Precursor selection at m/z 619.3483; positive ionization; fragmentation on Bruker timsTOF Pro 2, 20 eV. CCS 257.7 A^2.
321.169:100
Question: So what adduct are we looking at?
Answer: [2M+Na]+
Question: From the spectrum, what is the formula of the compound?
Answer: C17H22N4O
Question: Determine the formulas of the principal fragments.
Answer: 321.169 C17H22N4NaO+
